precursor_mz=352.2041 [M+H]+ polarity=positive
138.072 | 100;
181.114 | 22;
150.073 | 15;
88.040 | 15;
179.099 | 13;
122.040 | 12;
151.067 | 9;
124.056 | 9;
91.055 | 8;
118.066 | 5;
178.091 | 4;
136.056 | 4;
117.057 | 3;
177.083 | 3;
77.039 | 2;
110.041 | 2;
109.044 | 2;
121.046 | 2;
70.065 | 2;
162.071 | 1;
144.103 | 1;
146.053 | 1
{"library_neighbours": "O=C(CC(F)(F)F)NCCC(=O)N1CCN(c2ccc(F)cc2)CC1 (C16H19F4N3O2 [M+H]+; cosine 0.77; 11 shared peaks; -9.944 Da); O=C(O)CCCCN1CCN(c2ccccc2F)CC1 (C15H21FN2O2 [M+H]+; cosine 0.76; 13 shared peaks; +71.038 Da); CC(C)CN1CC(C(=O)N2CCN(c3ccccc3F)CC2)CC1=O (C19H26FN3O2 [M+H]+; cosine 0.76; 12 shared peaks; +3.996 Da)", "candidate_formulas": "C18H26FN3O3 (+2.9 ppm), C18H29N3O2S (-3.5 ppm), C18H26F5N (-4.9 ppm), C15H27F6NO (-8.1 ppm); 33 CHNOPSFCl formulas within 10 ppm", "formula": "C18H26FN3O3", "fragments": "181.114 C10H14FN2+, 150.073 C9H9FN+, 138.072 C8H9FN+", "groups": "carboxylic acid, amide, tertiary amine, aniline nitrogen, benzene ring, piperazine, aryl fluoride", "smiles": "CCC(C)N(CC(=O)O)CC(=O)N1CCN(c2ccccc2F)CC1", "instrument": "Bruker timsTOF Pro 2", "collision_energy": "60 eV", "ccs": "187.9"}
